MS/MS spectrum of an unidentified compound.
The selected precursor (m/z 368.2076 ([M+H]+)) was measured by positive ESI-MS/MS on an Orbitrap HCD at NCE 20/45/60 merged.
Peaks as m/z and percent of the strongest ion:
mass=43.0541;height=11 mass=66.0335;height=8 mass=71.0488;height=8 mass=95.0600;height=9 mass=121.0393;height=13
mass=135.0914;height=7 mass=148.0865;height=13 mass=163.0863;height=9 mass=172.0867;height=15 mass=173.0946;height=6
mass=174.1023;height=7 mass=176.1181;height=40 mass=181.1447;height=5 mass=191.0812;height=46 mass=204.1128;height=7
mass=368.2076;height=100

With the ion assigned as [M+H]+, the free molecule has mass 368.2076 - 1.0073 = 367.2003.
Candidate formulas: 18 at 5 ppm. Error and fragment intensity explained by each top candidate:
C15H26ClN9 +1.0 ppm, 67%
C20H25N5O2 -1.4 ppm, 100%
C11H27FN9O2P -1.7 ppm, 63%
C17H26FN5O3 -4.5 ppm, 100%
Rather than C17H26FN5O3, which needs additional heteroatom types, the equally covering C20H25N5O2 is selected (-1.4 ppm, RDBE 11).
Taking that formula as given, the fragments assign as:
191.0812 C10H11N2O2+, loss of C10H15N3
176.1181 C10H14N3+, loss of C10H12N2O2
172.0867 C10H10N3+, loss of C10H16N2O2
163.0863 C9H11N2O+, loss of C11H15N3O
148.0865 C8H10N3+, loss of C12H16N2O2
121.0393 C6H5N2O+, loss of C14H21N3O
95.0600 C5H7N2+, loss of C15H19N3O2
71.0488 C4H7O+, loss of C16H19N5O
43.0541 C3H7+, loss of C17H19N5O2
Portions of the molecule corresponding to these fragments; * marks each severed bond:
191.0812 *C(=O)c1ccnc(NC(=O)C(C)C)c1
176.1181 *Nc1cccnc1N1CCCCC1
163.0863 *c1ccnc(NC(=O)C(C)C)c1
71.0488 *C(=O)C(C)C
These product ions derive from CC(C)C(=O)Nc1cc(C(=O)Nc2cccnc2N2CCCCC2)ccn1, molecular formula C20H25N5O2.
